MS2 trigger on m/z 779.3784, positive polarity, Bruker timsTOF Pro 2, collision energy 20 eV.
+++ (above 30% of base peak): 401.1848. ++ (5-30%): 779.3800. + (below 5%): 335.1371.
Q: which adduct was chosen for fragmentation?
[2M+Na]+
Theoretical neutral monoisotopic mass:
378.1943
Write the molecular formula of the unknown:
C23H26N2O3
Functional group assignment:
amide; imide; benzene ring
Enter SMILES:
CC(C)c1ccc2c(c1)CCCN2C(=O)CN1C(=O)C2C3C=CC(C3)C2C1=O
